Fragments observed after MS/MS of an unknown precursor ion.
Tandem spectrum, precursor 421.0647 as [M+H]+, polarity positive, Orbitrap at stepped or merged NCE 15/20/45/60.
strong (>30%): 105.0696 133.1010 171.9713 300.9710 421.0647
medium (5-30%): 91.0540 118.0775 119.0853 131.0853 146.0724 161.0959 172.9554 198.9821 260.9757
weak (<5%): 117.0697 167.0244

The [M+H]+ assignment implies a neutral mass of 421.0647 - 1.0073 = 420.0574 Da.
formula_candidates=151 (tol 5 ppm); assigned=C19H18Cl2N4OS; error=-1.0 ppm; rdbe=12
With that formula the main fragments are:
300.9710 C10H7Cl2N4OS+, loss of C9H12
260.9757 C8H7Cl2N4S+, loss of C11H12O
161.0959 C11H13O+, loss of C8H6Cl2N4S
133.1010 C10H13+, loss of C9H6Cl2N4OS
131.0853 C10H11+, loss of C9H8Cl2N4OS
119.0853 C9H11+, loss of C10H8Cl2N4OS
105.0696 C8H9+, loss of C11H10Cl2N4OS
Structural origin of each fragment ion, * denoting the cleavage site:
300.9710 *C(=O)CSc1nnc(-c2ccc(Cl)cc2Cl)n1N
260.9757 *Sc1nnc(-c2ccc(Cl)cc2Cl)n1N
161.0959 *CC(=O)c1c(C)cc(C)cc1C
119.0853 *c1c(C)cc(C)cc1C
The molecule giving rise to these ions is Cc1cc(C)c(C(=O)CSc2nnc(-c3ccc(Cl)cc3Cl)n2N)c(C)c1 (C19H18Cl2N4OS).
